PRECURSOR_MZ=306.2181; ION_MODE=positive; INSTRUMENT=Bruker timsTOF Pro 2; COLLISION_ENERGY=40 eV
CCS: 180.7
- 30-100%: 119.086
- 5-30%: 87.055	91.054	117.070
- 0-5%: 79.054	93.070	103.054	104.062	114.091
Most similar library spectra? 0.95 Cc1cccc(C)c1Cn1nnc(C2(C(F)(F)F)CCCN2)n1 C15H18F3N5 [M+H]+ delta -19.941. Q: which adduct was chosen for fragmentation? [M+H]+. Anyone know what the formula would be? C17H27N3O2. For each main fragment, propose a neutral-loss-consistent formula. 119.086 C9H11+, 91.054 C7H7+, 87.055 C3H7N2O+. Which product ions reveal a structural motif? 91.054 = benzyl/tropylium. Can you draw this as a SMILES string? CCc1ccc(CN(C)C(=O)NCCNC(=O)C(C)C)cc1.
